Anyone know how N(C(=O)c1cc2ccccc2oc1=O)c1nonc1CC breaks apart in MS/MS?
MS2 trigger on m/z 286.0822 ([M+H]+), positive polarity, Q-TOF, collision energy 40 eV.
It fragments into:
	(89.0391,9)
	(101.0391,18) C8H5+
	(129.0403,4)
	(145.0294,12) C9H5O2+
	(173.0243,100) C10H5O3+
	(191.0350,3)
